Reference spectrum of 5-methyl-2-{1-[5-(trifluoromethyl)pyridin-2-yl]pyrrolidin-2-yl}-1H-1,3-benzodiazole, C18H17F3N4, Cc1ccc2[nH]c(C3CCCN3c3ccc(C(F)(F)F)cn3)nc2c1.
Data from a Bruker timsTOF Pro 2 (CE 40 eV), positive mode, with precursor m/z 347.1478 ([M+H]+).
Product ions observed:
|mz|Rel. Int.|
|-----|-----|
|133.077|21.5|
|146.022|2.4|
|170.084|8.7|
|185.108|57.5|
|200.056|2.2|
|215.080|100.0|
CCS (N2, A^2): 181.4
